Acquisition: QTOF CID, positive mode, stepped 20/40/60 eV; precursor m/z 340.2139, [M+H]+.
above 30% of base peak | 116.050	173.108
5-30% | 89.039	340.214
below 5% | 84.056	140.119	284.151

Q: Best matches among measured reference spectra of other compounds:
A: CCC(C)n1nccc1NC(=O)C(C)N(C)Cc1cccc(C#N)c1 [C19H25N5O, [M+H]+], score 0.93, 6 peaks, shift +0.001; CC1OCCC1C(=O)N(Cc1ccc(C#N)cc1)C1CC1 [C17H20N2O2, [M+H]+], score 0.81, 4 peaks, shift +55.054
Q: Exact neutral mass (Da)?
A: 339.2059
Q: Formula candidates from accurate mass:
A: C11H27ClFN9 (+1.3 ppm), C19H25N5O (+2.1 ppm), C15H33NO5S (-3.9 ppm), C18H29NO5 (+6.0 ppm), C12H30N5O4P (+9.1 ppm); 21 CHNOPSFCl formulas within 10 ppm
Q: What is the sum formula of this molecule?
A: C19H25N5O
Q: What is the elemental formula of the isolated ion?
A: C19H26N5O+
Q: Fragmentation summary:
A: 173.108 C11H13N2+; 140.119 C7H14N3+; 116.050 C8H6N+; 89.039 C7H5+
Q: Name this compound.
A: N-[1-(butan-2-yl)-1H-pyrazol-5-yl]-2-{[(4-cyanophenyl)methyl](methyl)amino}propanamide
Q: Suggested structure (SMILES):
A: CCC(C)n1nccc1NC(=O)C(C)N(C)Cc1ccc(C#N)cc1
